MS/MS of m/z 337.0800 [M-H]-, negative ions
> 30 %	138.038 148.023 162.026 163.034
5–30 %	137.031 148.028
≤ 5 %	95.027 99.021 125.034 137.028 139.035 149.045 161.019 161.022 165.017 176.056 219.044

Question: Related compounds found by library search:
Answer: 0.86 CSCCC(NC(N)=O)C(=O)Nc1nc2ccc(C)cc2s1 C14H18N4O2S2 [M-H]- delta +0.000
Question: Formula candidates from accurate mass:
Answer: C14H18N4O2S2 (+0.5 ppm), C12H19ClN2O7 (-2.4 ppm), C8H20F2N4O4S2 (-6.3 ppm), C13H23Cl2F3S (+6.8 ppm), C12H18O11 (+7.0 ppm); 101 CHNOPSFCl formulas within 10 ppm
Question: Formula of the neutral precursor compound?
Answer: C14H18N4O2S2
Question: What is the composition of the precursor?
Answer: C14H17N4O2S2-
Question: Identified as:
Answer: 2-(carbamoylamino)-N-(4-methyl-1,3-benzothiazol-2-yl)-4-(methylsulfanyl)butanamide
Question: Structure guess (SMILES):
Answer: CSCCC(NC(N)=O)C(=O)Nc1nc2c(C)cccc2s1
Question: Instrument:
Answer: Bruker timsTOF Pro 2
Question: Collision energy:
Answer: 60 eV
Question: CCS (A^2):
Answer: 182.9
